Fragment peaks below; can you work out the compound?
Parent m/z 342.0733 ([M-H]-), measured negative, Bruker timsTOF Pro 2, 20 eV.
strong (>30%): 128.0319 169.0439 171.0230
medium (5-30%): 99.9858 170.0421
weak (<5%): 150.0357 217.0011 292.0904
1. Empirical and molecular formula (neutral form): C14H15F2N3O3S
2. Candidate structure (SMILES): CC(C)c1noc(CS(=O)CC(=O)Nc2cc(F)ccc2F)n1
